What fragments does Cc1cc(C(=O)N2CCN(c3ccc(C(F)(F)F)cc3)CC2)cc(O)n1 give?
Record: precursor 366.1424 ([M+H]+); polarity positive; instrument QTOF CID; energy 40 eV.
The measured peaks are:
65.0385 / 5, 67.0191 / 7, 80.0497 / 5, 108.0448 / 100, 126.0547 / 4, 131.0882 / 5, 136.0394 / 60, 136.0782 / 5, 187.0864 / 4, 188.0852 / 4, 205.0999 / 16, 229.0939 / 5, 229.0986 / 7, 258.0748 / 5, 346.1371 / 28
Ion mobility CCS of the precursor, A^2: 263.1
